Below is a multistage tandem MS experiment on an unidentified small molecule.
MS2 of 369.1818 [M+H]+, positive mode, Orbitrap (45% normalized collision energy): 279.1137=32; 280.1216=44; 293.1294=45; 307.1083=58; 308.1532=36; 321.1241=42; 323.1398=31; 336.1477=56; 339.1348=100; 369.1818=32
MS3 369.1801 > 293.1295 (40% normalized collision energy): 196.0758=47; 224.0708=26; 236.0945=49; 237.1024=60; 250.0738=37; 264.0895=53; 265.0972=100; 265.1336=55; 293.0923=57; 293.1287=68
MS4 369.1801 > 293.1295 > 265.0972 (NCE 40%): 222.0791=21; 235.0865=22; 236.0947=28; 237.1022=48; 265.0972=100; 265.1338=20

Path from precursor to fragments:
C21H25N2O4+ -(C3H8O2)-> C18H17N2O2+ -(C2H4)-> C16H13N2O2+
Identify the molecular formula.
C21H24N2O4
Can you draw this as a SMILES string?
CCOc1ccc(-c2cn(C)nc2-c2cc(OC)c(OC)c(OC)c2)cc1
What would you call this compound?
Tubulin inhibitor 1
